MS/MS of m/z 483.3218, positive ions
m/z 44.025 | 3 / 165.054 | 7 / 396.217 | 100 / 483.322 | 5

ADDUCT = [M]+
FORMULA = C29H43N2O4+
PRECURSOR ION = C29H43N2O4+
CLASS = Benzenoids > Benzene and substituted derivatives > Anilides
SMILES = CCCCCCCCOc1ccccc1C(=O)Nc1ccc(C(=O)OCC[N+](C)(CC)CC)cc1
NAME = Otilonium
INSTRUMENT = Orbitrap ID-X
COLLISION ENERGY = NCE 30
